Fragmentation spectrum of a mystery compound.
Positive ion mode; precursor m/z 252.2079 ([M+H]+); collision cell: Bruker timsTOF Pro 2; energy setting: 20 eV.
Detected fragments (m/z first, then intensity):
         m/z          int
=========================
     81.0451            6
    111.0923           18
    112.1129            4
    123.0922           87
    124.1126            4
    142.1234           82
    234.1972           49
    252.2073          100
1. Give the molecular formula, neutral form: C14H25N3O
2. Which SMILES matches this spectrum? n1(C(C)C)ccnc1CN1CCCC1C(C)(C)O
3. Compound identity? 2-(1-{[1-(propan-2-yl)-1H-imidazol-2-yl]methyl}pyrrolidin-2-yl)propan-2-ol
